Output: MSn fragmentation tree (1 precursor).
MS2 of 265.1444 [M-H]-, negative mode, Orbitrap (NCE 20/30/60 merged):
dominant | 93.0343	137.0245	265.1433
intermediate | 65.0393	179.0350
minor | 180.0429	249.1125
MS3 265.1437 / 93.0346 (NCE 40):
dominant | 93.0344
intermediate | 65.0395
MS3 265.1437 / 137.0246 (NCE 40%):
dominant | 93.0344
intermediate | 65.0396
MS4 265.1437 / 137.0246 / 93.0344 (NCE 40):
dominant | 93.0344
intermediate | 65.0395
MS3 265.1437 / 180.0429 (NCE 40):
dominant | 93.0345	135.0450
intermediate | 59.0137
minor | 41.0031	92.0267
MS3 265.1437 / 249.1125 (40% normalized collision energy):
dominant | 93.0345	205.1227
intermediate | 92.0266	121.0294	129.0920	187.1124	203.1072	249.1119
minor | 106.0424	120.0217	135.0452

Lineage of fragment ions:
C15H21O4-, minus C9H16O3 gives C6H5O-
C15H21O4-, minus C8H16O gives C7H5O3-, minus CO2 gives C6H5O-
C15H21O4-, minus C6H13 gives C9H8O4-
C15H21O4-, minus CH4 gives C14H17O4-
Question: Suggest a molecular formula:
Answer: C15H22O4
Question: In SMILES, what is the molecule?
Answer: OC(C)(CCCC(C)C)c1ccc(C(=O)O)cc1O
Question: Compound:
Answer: S-Sydonic acid
